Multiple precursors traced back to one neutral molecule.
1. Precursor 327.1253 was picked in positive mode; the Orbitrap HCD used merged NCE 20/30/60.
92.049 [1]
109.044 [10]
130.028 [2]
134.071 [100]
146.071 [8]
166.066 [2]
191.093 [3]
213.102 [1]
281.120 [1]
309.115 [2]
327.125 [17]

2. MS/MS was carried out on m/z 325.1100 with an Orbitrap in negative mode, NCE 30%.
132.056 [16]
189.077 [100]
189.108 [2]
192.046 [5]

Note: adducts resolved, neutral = 326.1180 from 327.1253 as [M+H]+; 326.1173 from 325.1100 as [M-H]-.
Formula: C17H15FN4O2
Any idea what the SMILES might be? O=C(Cc1ccccc1F)NCC(=O)Nc1nc2ccccc2[nH]1
Putative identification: N-{[(1H-1,3-BENZODIAZOL-2-YL)CARBAMOYL]METHYL}-2-(2-FLUOROPHENYL)ACETAMIDE
